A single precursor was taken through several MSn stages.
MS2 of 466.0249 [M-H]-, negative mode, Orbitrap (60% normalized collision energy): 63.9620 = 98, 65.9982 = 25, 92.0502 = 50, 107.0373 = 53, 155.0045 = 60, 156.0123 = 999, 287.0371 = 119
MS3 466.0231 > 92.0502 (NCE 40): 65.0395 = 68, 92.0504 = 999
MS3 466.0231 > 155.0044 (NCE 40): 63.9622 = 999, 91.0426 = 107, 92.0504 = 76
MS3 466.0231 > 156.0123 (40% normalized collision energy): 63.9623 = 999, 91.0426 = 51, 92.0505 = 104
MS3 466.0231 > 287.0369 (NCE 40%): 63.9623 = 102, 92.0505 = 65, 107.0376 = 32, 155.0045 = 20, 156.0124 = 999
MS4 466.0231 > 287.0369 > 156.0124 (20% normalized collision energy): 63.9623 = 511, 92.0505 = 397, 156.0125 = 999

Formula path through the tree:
C20H12ClF3N3O3S- -(C14H6ClF3N2O3S)-> C6H6N-
C20H12ClF3N3O3S- -(C14H6ClF3N2O)-> C6H6NO2S-
formula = C20H13ClF3N3O3S
smiles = N#Cc1cc(NS(=O)(=O)c2ccc(N)cc2)ccc1Oc1ccc(Cl)c(C(F)(F)F)c1
name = Lp-PLA2-IN-3
